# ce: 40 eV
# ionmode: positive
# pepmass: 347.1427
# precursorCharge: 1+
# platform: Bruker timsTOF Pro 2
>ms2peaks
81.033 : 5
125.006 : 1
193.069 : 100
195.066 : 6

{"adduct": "[M+H]+", "neutral_mass": "346.1351", "formula": "C18H22N2O3S", "rdbe": "9", "groups": "amide; furan; thiophene", "smiles": "O=C(CNC(=O)c1cc2c(s1)CCCCCC2)NCc1ccco1", "name": "2-({4H,5H,6H,7H,8H,9H-cycloocta[b]thiophen-2-yl}formamido)-N-[(furan-2-yl)methyl]acetamide"}
